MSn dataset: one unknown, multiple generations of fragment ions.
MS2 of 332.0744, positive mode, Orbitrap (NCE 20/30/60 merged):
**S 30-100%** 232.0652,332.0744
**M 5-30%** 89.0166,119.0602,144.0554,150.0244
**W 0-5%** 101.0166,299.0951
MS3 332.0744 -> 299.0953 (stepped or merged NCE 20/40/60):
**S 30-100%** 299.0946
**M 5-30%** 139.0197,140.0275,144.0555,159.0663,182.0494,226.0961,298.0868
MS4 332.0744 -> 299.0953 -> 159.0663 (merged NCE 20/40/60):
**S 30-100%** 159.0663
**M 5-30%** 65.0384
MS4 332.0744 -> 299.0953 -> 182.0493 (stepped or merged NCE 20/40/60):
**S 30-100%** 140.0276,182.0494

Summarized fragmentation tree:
C13H14N7S2+ -(HS)-> C13H13N7S+
Question: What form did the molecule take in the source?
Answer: [M+H]+
Question: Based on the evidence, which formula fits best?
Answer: C13H13N7S2
Question: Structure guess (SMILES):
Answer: Cc1nnc(SCc2nc(N)nc(Nc3ccccc3)n2)s1
